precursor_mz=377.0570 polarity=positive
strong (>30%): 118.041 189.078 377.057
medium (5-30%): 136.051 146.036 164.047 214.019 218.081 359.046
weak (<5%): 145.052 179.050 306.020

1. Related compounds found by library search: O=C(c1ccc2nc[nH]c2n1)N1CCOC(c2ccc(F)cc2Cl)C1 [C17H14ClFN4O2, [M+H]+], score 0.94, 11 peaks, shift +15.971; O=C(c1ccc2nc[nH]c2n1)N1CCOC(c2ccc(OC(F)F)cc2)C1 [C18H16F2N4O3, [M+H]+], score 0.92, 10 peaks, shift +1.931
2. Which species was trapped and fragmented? [M+H]+
3. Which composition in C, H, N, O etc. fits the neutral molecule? C17H14Cl2N4O2
4. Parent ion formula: C17H15Cl2N4O2+
5. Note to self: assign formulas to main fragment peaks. 359.046 C17H13Cl2N4O+, 214.019 C10H10Cl2N+, 145.052 C7H5N4+, 118.041 C6H4N3+
6. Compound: 2-(3,4-dichlorophenyl)-4-{3H-imidazo[4,5-b]pyridine-5-carbonyl}morpholine
7. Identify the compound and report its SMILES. O=C(c1ccc2nc[nH]c2n1)N1CCOC(c2ccc(Cl)c(Cl)c2)C1
8. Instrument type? Bruker timsTOF Pro 2
9. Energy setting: 20/40/60 eV combined
10. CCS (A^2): 183.0
